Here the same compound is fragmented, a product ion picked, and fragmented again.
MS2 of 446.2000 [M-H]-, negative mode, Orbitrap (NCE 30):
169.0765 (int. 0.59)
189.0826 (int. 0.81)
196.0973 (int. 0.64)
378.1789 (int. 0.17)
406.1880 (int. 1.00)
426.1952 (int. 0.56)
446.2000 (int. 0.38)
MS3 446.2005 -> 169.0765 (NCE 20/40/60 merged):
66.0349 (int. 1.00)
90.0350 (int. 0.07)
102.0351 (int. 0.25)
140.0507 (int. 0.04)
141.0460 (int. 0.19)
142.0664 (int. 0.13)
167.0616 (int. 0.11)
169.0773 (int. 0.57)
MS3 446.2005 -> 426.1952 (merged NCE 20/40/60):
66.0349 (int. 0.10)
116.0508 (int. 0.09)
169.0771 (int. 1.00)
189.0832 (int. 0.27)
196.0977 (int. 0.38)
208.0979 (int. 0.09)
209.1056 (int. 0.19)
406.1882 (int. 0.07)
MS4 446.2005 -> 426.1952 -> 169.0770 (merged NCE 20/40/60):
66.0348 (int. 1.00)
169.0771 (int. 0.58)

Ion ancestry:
C22H26F2N5O3- -(FH)-> C22H25FN5O3-
Proposed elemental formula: C22H27F2N5O3. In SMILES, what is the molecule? CC(F)(F)c1ccc(Cn2cc(CCNC(=O)C34CCC(C(=O)O)(CC3)CC4)nn2)nc1.
